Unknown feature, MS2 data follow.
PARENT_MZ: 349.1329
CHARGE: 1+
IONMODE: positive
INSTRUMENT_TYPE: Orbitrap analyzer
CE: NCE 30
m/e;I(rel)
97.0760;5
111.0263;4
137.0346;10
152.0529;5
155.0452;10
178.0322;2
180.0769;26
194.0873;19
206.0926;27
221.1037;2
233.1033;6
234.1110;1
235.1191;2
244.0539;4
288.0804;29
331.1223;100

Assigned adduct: [M+H]+. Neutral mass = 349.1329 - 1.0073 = 348.1256 Da.
5 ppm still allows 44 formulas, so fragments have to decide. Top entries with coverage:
C16H20N4O3S 0.0 ppm, 100%
C8H22ClFN8O2S -0.8 ppm, 78%
C15H22ClFN2O4 +1.2 ppm, 70%
C14H22FN2O5P +1.7 ppm, 63%
C11H21ClN8OS +2.5 ppm, 92%
In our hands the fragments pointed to C16H20N4O3S: 0.0 ppm, RDBE 9.
Major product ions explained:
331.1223 C16H19N4O2S+, loss of water (H2O)
288.0804 C14H14N3O2S+, loss of C2H7NO
233.1033 C11H13N4O2+, loss of C5H8OS
206.0926 C10H12N3O2+, loss of C6H9NOS
194.0873 C10H14N2S+, loss of C6H7N2O3
180.0769 C8H10N3O2+, loss of C8H11NOS
137.0346 C6H5N2O2+, loss of C10H16N2OS
Each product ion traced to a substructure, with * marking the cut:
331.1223 *C(CN1CCN(C(=O)c2ccc(=O)n(C)n2)CC1)c1cccs1
233.1033 *CN1CCN(C(=O)c2ccc(=O)n(C)n2)CC1
206.0926 *CCN(CC*)C(=O)c1ccc(=O)n(C)n1
194.0873 *C(CN1CCN(*)CC1)c1cccs1
Our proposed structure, Cn1nc(C(=O)N2CCN(CC(O)c3cccs3)CC2)ccc1=O, matches the formula C16H20N4O3S.
